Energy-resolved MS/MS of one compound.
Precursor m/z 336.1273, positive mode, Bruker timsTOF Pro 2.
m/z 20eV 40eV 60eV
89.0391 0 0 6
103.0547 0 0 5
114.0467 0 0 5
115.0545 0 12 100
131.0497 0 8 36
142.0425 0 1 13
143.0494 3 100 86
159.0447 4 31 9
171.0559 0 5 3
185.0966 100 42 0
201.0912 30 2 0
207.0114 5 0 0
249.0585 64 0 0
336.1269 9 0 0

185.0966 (C13H13O+) rules the low-energy spectrum, and 115.0545 (C9H7+) rules the high-energy one.
Precursor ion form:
[M+H]+
Give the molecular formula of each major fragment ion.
249.0585 C13H13O3S+; 185.0966 C13H13O+; 143.0494 C10H7O+; 142.0425 C10H6O+; 115.0545 C9H7+
Proposed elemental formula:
C17H21NO4S
Structure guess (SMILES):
CCCOc1ccc2cc(S(=O)(=O)N3CCOCC3)ccc2c1
What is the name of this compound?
4-[(6-propoxynaphthalen-2-yl)sulfonyl]morpholine
